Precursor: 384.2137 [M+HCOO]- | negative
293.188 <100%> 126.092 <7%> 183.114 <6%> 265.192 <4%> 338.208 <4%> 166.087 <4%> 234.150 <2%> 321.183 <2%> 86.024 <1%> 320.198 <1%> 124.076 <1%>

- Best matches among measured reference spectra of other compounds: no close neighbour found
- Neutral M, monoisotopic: 339.2158
- Candidate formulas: C17H29N3O4 (-0.9 ppm), C10H26FN9O3 (+3.6 ppm), C15H34FN3S2 (-6.8 ppm); 23 CHNOPSFCl formulas within 10 ppm
- Elemental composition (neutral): C17H29N3O4
- What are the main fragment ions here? 338.208 C17H28N3O4-, 293.188 C16H25N2O3-, 265.192 C15H25N2O2-, 183.114 C9H15N2O2-, 126.092 C7H12NO-
- Any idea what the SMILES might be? NC(=O)C(O)CNC(=O)C1CCC(NC(=O)CC2CCCC2)CC1
- Assigned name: 3-{[4-(2-cyclopentylacetamido)cyclohexyl]formamido}-2-hydroxypropanamide
- MS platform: Bruker timsTOF Pro 2
- Energy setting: 40 eV
- CCS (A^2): 193.9
